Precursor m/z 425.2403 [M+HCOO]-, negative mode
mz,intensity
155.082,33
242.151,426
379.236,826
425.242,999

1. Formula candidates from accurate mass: C19H32N4O4 (-0.7 ppm), C13H33N8O3P (+2.0 ppm), C12H29F5N8 (-3.8 ppm), C18H37ClN2O4 (-5.5 ppm), C19H37FO4S (+6.4 ppm); 35 CHNOPSFCl formulas within 10 ppm
2. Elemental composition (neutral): C19H32N4O4
3. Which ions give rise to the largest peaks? 379.236 C19H31N4O4-; 242.151 C11H20N3O3-; 155.082 C7H11N2O2-
4. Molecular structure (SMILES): O=C(NCC1(N2CCOCC2)CCOCC1)NC1CC(=O)N2CCCCC12
5. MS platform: Bruker timsTOF Pro 2
6. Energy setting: 20/40/60 eV combined
7. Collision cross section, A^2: 204.0
